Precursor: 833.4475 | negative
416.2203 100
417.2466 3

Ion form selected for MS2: [2M-H]-
Suggest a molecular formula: C22H31N3O5
Which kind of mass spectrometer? Bruker timsTOF Pro 2
CE: 20 eV
CCS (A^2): 272.1
